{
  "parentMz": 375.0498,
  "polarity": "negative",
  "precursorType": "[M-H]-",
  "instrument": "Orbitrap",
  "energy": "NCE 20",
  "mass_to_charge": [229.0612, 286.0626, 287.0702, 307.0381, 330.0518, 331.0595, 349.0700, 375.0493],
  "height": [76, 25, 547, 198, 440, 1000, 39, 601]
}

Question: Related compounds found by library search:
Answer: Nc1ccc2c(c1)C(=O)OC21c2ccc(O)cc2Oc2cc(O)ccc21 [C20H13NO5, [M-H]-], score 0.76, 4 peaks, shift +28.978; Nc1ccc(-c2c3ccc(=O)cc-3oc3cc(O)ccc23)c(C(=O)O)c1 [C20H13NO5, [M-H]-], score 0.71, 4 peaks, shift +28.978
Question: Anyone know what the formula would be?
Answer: C21H12O7
Question: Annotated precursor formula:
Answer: C21H11O7-
Question: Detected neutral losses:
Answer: CO2 (carbon dioxide) to 331.0595
Question: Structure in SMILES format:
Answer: O=C(O)c1ccc2c(c1)C(=O)OC21c2ccc(O)cc2Oc2cc(O)ccc21
Question: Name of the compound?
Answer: 5-Carboxyfluorescein
